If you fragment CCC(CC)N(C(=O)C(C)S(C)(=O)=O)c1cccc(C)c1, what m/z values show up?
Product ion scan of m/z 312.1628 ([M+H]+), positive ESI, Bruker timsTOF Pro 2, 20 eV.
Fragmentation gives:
108.0816 40 <C7H10N+>; 135.0121 6 <C4H7O3S+>; 145.0895 3 <C10H11N+>; 163.1000 7 <C10H13NO+>; 224.0747 23 <C11H14NO2S+>; 242.0851 100 <C11H16NO3S+>; 244.0820 6; 312.1631 2 <C16H26NO3S+>
